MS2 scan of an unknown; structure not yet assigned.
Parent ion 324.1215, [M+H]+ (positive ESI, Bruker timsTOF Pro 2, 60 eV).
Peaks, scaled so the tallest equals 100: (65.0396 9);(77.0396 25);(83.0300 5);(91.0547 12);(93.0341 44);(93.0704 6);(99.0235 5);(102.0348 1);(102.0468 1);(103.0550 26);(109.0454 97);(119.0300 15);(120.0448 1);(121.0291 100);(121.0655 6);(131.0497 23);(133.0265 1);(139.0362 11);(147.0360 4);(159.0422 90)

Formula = C17H16F3NO2
Smiles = CCOc1ccccc1C(=O)NCc1ccc(C(F)(F)F)cc1
